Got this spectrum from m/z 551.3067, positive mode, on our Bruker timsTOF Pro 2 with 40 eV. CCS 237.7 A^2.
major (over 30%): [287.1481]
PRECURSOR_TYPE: [2M+Na]+. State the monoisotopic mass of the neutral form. 264.1586. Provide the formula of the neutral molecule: C13H20N4O2.
